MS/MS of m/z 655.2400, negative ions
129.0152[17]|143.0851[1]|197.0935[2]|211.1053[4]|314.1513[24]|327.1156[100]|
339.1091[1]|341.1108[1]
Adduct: [2M-H]-
Formula: C15H18F2N2O4
Rdbe: 7
Groups: carboxylic acid, amide, tertiary amine, benzene ring, piperazine, aryl fluoride
Smiles: c1ccc(F)c(F)c1OC(C)C(=O)N1CCN(CC(=O)O)CC1
Instrument: Bruker timsTOF Pro 2
Collision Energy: 20/40/60 eV combined
Ccs: 242.2
